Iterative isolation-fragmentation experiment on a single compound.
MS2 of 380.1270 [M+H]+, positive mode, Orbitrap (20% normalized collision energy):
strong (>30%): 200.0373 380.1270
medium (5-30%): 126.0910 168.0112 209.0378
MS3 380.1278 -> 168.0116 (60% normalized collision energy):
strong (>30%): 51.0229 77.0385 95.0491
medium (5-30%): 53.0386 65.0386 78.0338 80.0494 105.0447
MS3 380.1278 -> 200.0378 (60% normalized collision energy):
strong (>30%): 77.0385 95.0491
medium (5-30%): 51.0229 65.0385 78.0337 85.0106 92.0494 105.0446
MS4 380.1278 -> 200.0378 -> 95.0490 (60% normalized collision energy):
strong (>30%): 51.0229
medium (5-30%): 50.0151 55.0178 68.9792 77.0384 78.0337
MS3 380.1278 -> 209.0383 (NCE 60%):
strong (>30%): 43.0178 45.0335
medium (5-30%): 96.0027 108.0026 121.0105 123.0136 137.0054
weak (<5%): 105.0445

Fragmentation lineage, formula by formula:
C17H22N3O5S+ -(C10H16N2O3)-> C7H6NO2S+
C17H22N3O5S+ -(C9H12N2O2)-> C8H10NO3S+ -(C2H3NO2S)-> C6H7O+
1. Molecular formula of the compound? C17H21N3O5S
2. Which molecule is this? METHYL [3-(1-AZEPANYLCARBONYL)-4,4-DIOXIDO-1H-4,1,2-BENZOTHIADIAZIN-1-YL]ACETATE
3. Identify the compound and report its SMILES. COC(=O)CN1N=C(C(=O)N2CCCCCC2)S(=O)(=O)c2ccccc21
